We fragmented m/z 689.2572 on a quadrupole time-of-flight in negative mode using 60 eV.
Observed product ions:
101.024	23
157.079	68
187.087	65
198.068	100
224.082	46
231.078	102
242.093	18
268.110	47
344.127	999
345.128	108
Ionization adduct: [2M-H]-
Provide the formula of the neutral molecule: C17H19N3O5
Q: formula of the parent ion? C34H37N6O10-
Identify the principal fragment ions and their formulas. 344.127 C17H18N3O5-; 198.068 C11H8N3O-; 157.079 C10H9N2-
Substance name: 4-[3-(2-methoxyphenyl)-1-methyl-1H-pyrazole-4-carbonyl]morpholine-2-carboxylic acid
Give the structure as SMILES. COc1ccccc1-c1nn(C)cc1C(=O)N1CCOC(C(=O)O)C1
